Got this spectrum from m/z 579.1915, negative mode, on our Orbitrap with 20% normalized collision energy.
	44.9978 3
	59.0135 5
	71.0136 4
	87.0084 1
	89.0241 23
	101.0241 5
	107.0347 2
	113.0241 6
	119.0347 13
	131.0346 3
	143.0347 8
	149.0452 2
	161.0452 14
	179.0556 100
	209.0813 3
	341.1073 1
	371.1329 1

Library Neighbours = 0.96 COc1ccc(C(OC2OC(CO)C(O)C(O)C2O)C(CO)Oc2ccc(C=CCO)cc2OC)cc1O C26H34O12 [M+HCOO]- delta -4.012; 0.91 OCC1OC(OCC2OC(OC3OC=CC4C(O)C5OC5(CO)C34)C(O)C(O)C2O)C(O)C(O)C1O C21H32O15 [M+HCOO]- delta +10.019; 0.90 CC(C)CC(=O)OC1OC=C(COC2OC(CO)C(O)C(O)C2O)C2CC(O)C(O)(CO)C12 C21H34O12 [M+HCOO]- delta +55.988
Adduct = [M+HCOO]-
Formula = C23H34O14
Fragments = 179.0556 C6H11O6-; 161.0452 C6H9O5-; 143.0347 C6H7O4-; 119.0347 C4H7O4-; 113.0241 C5H5O3-; 101.0241 C4H5O3-; 89.0241 C3H5O3-; 59.0135 C2H3O2-
Diagnostic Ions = 113.0241 = hexuronic-acid or hexose ring fragment, 59.0135 = acetate or sugar cross-ring ion
Groups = alcohol, methoxy, glycoside, benzene ring
Smiles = COc1cc(C=CCOC2OC(CO)C(O)C(O)C2O)cc(OC)c1OC1OC(CO)C(O)C(O)C1O
Name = Isosyringinoside
